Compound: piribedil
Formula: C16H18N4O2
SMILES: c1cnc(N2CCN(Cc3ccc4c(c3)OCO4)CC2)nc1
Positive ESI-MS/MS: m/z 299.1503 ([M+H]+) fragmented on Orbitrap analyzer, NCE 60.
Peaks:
strong (>30%): 135.0437 [C8H7O2+]
medium (5-30%): 77.0382 [C6H5+] 79.0538 [C6H7+] 95.0488 [C6H7O+] 105.0331 [C7H5O+]
